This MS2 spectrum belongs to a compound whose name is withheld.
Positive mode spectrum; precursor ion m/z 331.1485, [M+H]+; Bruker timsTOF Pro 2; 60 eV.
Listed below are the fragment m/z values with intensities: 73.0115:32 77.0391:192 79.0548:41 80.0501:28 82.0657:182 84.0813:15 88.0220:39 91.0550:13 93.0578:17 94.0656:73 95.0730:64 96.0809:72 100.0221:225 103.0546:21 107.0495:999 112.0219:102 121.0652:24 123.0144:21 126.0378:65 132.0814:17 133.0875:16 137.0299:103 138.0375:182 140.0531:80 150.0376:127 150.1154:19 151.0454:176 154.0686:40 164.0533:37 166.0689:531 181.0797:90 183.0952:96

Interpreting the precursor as [M+H]+ gives M = 331.1485 - 1.0073, i.e. 330.1412 Da.
Note: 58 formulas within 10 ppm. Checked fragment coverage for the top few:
C15H23FN2O3S -0.4 ppm, 99%
C18H22N2O2S +3.1 ppm, 99%
C10H18N8O5 +3.7 ppm, 77%
C13H23ClN6S +5.7 ppm, 99%
Peak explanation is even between C18H22N2O2S and C13H23ClN6S. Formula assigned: C18H22N2O2S (+3.1 ppm, RDBE 9).
Key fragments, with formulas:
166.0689 C9H12NS+, loss of C9H11NO2
151.0454 C8H9NS+, loss of C10H14NO2
138.0375 C7H8NS+, loss of C11H15NO2
107.0495 C7H7O+, loss of C11H16N2OS; hydroxybenzyl
100.0221 C4H6NS+, loss of C14H17NO2
82.0657 C5H8N+, loss of C13H15NO2S
77.0391 C6H5+, loss of C12H18N2O2S; phenyl
The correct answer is 3-(4-hydroxyphenyl)-1-[4-(5-methyl-1,3-thiazol-2-yl)piperidin-1-yl]propan-1-one, C18H22N2O2S, SMILES Cc1cnc(C2CCN(C(=O)CCc3ccc(O)cc3)CC2)s1.
